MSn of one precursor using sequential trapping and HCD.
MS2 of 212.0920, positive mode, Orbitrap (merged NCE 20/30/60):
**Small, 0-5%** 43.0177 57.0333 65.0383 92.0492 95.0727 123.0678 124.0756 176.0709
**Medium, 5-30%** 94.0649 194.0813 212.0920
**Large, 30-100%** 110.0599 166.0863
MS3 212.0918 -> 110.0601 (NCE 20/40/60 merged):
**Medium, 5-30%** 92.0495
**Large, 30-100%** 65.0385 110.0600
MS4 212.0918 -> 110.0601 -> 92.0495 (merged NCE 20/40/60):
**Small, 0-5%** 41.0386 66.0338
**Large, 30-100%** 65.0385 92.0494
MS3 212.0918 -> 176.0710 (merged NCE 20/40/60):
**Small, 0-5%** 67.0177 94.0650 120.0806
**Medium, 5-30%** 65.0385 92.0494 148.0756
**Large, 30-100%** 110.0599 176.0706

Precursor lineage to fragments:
C10H14NO4+ -(C4H6O3)-> C6H8NO+ -(H2O)-> C6H6N+
C10H14NO4+ -(H4O2)-> C10H10NO2+
1. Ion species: [M+H]+
2. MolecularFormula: C10H13NO4
3. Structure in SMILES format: Cc1ccn(CC(C)(O)C(=O)O)c(=O)c1
